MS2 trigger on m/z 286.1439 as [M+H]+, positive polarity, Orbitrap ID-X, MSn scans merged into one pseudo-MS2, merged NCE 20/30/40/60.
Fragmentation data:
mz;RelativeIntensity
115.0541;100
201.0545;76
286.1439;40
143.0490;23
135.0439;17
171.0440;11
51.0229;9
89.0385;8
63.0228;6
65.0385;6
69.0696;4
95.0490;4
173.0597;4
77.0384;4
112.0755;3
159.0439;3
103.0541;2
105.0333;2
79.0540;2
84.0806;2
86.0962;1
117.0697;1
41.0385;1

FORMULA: C17H19NO3
SMILES: O=C(C=CC=Cc1ccc2c(c1)OCO2)N1CCCCC1
NAME: piperine
